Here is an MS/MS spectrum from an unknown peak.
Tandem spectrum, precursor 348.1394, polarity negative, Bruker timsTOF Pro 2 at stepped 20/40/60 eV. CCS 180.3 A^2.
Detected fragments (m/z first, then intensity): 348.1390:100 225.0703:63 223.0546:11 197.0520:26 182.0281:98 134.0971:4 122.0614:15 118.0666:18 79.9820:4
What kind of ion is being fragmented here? [M-H]-. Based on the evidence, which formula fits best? C17H23N3O3S. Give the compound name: 3-(1-{[(4,5,6,7-tetrahydro-1,2-benzoxazol-3-yl)methyl]amino}propyl)benzene-1-sulfonamide. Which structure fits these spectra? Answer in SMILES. CCC(NCc1noc2c1CCCC2)c1cccc(S(N)(=O)=O)c1.
